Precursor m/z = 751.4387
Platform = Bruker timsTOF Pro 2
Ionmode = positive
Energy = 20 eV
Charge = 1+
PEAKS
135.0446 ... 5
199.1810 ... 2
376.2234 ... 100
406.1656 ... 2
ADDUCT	[2M+H]+
NEUTRAL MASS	375.2158
FORMULA	C20H29N3O4
FRAGMENTS	376.2234 C20H30N3O4+, 135.0446 C8H7O2+
DIAGNOSTIC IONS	135.0446 = methylenedioxybenzyl or methoxybenzoyl
SMILES	C(C)C(CC)C(=O)N1CCC(NC(=O)NCc2ccc3c(c2)OCO3)CC1
NAME	3-[(1,3-dioxaindan-5-yl)methyl]-1-[1-(2-ethylbutanoyl)piperidin-4-yl]urea
